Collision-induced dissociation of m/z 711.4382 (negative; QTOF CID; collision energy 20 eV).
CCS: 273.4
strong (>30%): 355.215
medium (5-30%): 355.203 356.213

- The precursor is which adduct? [2M-H]-
- Neutral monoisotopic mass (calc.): 356.2212
- Formula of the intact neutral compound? C20H28N4O2
